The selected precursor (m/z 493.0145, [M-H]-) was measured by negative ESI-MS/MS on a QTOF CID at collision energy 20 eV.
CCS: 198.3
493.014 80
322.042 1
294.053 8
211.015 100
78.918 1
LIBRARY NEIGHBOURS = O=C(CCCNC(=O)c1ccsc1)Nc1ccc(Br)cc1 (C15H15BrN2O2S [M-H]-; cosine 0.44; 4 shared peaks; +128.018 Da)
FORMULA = C20H17BrF2N4O2S
FRAGMENTS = 294.053 C13H10F2N3OS-; 211.015 C9H5F2N2S-
SMILES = CN(CC(=O)Nc1nc(-c2ccc(F)c(F)c2)cs1)CC(=O)Nc1ccccc1Br
